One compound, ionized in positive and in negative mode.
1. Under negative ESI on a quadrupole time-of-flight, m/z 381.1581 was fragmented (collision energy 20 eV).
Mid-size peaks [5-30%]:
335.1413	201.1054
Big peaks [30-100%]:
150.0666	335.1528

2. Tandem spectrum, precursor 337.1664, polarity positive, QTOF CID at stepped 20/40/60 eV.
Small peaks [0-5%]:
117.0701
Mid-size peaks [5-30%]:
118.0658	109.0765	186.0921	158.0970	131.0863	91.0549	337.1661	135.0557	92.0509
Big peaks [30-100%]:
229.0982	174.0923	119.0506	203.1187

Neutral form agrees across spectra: 336.1599 from 381.1581 as [M+HCOO]-; 336.1591 from 337.1664 as [M+H]+.
Question: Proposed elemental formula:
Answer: C19H20N4O2
Question: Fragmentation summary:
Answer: from the [M+H]+ precursor, 229.0982 C13H13N2O2+, 203.1187 C12H15N2O+, 174.0923 C11H12NO+, 118.0658 C8H8N+, 109.0765 C6H9N2+
Question: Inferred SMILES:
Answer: N(Cc1cccnc1)C(=O)NCCc1coc(-c2ccc(C)cc2)n1
Question: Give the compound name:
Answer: 3-{2-[2-(4-methylphenyl)-1,3-oxazol-4-yl]ethyl}-1-[(pyridin-3-yl)methyl]urea
